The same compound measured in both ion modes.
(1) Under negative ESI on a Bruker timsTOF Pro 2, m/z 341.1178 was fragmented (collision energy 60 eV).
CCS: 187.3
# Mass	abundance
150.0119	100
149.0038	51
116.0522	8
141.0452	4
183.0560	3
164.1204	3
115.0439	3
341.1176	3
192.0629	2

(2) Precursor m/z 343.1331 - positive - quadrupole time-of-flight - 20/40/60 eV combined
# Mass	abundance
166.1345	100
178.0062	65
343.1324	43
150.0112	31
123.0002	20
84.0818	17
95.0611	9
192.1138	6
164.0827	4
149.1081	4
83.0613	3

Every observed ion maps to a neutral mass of 342.1251 from 341.1178 as [M-H]-; 342.1258 from 343.1331 as [M+H]+.
Formula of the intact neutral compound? C18H19ClN4O
Which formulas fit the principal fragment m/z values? from the [M+H]+ precursor, 178.0062 C9H5ClNO+, 166.1345 C9H16N3+, 150.0112 C8H5ClN+, 95.0611 C5H7N2+, 84.0818 C5H10N+
Exam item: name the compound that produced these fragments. 3-chloro-2-[4-(1-methyl-1H-pyrazol-4-yl)piperidine-1-carbonyl]-1H-indole
Structure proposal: Cn1cc(C2CCN(C(=O)c3[nH]c4ccccc4c3Cl)CC2)cn1
